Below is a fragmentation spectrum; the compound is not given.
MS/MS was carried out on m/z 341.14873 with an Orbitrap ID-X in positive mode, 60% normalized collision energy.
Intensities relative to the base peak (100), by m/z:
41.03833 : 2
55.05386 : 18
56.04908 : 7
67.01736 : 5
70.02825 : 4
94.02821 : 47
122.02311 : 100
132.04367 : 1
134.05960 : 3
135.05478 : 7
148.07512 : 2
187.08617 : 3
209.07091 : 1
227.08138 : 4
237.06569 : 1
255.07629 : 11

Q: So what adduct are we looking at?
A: [M+H]+
Q: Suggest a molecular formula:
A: C19H20N2O4
Q: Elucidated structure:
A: COC(=O)c1ccccc1N(C)C(=O)c1ccnc(OCC2CC2)c1
